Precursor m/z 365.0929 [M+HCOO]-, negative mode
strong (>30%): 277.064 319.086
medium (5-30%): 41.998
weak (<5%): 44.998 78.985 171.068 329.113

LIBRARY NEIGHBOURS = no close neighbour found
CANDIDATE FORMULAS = C14H16N4O3S (+1.2 ppm), C10H21FO8S (+1.8 ppm), C17H12F4N2 (+3.2 ppm), C11H14F6N2O2 (-3.9 ppm), C13H21ClN2O3S (-4.5 ppm); 37 CHNOPSFCl formulas within 5 ppm
FORMULA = C14H16N4O3S
FRAGMENTS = 319.086 C14H15N4O3S-, 78.985 CH3O2S-, 41.998 CNO-
RDBE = 9
NAME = Eniporide
SMILES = Cc1cc(-n2cccc2)c(S(C)(=O)=O)cc1C(=O)N=C(N)N
INSTRUMENT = Orbitrap ID-X
COLLISION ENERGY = stepped or merged NCE 15/20/60
